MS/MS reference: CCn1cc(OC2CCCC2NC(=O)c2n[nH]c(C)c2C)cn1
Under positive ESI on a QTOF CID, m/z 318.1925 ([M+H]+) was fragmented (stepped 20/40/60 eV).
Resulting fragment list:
<peaks>
mz[84.0808]=13
mz[113.0711]=4
mz[123.0555]=100
mz[140.0823]=2
mz[179.1184]=4
mz[189.1025]=6
mz[196.1449]=2
mz[206.1290]=24
mz[318.1929]=22
</peaks>
